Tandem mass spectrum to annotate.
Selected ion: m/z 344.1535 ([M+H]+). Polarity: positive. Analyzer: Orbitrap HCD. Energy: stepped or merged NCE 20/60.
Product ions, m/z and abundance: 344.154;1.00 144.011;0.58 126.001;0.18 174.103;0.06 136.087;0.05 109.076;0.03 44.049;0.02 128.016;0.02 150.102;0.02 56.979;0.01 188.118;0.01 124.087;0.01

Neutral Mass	343.1467
Precursor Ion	C17H22N5OS+
Fragments	174.103 C10H12N3+; 136.087 C7H10N3+; 126.001 C5H4NOS+; 109.076 C6H9N2+
Formula	C17H21N5OS
Groups	amide, aniline nitrogen, pyrrolidine, thiazole, pyrimidine
Smiles	Cc1nc(C(=O)N2CC3CN(c4ncnc(C)c4C)CC3C2)cs1
